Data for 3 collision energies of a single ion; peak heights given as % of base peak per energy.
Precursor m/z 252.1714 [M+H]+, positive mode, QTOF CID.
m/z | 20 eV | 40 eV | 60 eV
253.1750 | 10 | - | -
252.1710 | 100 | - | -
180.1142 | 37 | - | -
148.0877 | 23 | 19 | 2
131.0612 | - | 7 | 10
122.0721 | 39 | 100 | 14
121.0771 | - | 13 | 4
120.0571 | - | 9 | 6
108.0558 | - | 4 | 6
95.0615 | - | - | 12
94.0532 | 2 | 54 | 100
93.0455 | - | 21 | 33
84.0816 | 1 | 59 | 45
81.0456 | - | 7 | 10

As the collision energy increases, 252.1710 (C13H22N3O2+) gives way to 94.0532 (C5H6N2+) as the dominant ion.
Question: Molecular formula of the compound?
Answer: C13H21N3O2
Question: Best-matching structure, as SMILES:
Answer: COCC1CN(Cc2ncccn2)CC(C)(C)O1
